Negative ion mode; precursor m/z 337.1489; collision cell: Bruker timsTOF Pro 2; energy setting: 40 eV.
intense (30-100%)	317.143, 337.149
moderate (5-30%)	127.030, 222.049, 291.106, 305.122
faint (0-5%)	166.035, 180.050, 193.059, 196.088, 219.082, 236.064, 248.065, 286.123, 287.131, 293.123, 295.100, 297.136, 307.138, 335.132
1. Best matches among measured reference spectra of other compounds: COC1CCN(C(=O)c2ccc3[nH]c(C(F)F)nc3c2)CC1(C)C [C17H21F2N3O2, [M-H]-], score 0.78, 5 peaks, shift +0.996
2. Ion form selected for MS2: [M-H]-
3. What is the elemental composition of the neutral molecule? C16H20F2N4O2
4. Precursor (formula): C16H19F2N4O2-
5. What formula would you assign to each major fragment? 317.143 C16H18FN4O2-, 305.122 C15H15F2N4O-, 291.106 C14H13F2N4O-, 222.049 C10H6F2N3O-, 127.030 C8H3N2-
6. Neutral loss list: FH (hydrogen fluoride) to 317.143
7. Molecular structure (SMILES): CC1CN(CCO)CCN1C(=O)c1ccc2[nH]c(C(F)F)nc2c1
